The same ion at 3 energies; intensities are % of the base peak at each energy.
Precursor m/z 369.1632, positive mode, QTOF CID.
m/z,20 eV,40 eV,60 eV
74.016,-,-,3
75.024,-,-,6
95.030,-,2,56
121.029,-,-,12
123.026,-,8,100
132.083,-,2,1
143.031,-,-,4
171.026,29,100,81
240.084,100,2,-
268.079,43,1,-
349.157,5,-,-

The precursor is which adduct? [M+H]+. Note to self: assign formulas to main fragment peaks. 268.079 C13H12F2NO3+, 240.084 C12H12F2NO2+, 171.026 C8H5F2O2+. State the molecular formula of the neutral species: C18H22F2N2O4. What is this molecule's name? 1-[2-(difluoromethoxy)benzoyl]-2-(3-methoxy-3-methylazetidine-1-carbonyl)pyrrolidine. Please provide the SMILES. COC1(C)CN(C(=O)C2CCCN2C(=O)c2ccccc2OC(F)F)C1.
